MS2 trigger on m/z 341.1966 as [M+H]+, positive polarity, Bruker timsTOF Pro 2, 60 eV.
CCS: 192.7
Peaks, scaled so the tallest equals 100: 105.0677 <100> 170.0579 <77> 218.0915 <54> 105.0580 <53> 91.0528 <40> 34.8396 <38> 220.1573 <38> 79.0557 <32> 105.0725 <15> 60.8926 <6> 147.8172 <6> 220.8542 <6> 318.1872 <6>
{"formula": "C19H24N4O2", "smiles": "CC(C)C(=O)N(C)Cc1ccc(C(=O)N2CCc3[nH]ncc3C2)cc1"}
